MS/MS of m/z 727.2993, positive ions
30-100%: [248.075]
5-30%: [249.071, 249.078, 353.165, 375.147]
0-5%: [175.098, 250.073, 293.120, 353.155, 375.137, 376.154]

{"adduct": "[2M+Na]+", "formula": "C19H20N4O3", "smiles": "COc1ccc(OC)c(CC(=O)Nc2cccc(-c3nncn3C)c2)c1", "instrument": "Bruker timsTOF Pro 2", "collision_energy": "60 eV", "ccs": "259.3"}
